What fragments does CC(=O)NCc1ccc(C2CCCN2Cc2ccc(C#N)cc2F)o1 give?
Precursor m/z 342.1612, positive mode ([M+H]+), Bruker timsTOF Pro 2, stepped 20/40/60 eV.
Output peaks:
[107.0501 = 23 | 121.0659 = 62 | 134.0409 = 100 | 163.0676 = 45 | 189.0834 = 7 | 283.1248 = 13 | 342.1623 = 34]
